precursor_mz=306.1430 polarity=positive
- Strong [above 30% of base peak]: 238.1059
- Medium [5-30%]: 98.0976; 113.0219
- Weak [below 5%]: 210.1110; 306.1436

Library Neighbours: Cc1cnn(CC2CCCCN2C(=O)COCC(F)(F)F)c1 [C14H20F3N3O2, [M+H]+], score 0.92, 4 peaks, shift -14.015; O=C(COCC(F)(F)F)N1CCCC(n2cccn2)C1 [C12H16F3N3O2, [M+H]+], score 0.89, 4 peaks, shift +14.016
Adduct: [M+H]+
Formula: C13H18F3N3O2
Fragments: 238.1059 C10H15F3NO2+, 210.1110 C9H15F3NO+, 113.0219 C3H4F3O+, 98.0976 C6H12N+
Smiles: O=C(COCC(F)(F)F)N1CCCCC1Cn1cccn1
Instrument: Bruker timsTOF Pro 2
Collision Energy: stepped 20/40/60 eV
Ccs: 161.3
